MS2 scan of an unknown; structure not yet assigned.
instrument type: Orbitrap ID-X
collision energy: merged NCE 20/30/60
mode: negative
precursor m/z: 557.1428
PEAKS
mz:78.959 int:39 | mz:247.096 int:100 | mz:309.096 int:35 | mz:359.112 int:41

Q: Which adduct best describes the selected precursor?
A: [M+Cl]-
Q: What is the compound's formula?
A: C25H30O12
Q: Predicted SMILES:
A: COC(=O)c1c(C)cc(OC(=O)c2c(C)cc(OC)cc2OC)cc1OC1OC(CO)C(O)C(O)C1O
